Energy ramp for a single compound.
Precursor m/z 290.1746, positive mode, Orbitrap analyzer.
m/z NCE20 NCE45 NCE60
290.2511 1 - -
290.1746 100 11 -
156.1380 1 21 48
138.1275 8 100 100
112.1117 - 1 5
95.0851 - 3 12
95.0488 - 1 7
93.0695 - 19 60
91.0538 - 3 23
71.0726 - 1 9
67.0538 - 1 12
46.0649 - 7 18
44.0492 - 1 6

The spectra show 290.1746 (C17H24NO3+) as the strongest signal at low energy, with 138.1275 (C9H16N+) taking its place at high energy.
Adduct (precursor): [M]+. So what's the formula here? C17H24NO3+. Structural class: Alkaloids and derivatives / Tropane alkaloids. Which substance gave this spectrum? Methylhomatropine. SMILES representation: C[N+]1(C)C2CCC1CC(OC(=O)C(O)c1ccccc1)C2.
